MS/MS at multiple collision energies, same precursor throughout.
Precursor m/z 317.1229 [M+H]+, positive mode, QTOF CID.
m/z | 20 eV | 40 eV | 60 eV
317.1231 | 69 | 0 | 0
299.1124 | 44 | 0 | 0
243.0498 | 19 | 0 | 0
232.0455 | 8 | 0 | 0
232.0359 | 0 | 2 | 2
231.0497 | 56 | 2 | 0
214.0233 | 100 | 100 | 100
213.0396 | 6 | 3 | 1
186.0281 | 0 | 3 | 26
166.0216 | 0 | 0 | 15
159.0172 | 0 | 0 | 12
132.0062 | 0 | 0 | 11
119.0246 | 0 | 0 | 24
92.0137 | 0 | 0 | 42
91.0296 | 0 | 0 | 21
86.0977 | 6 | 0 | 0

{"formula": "C13H15F3N4O2", "smiles": "CC(C)C(CO)NC(=O)c1nc(C(F)(F)F)n2ccncc12"}
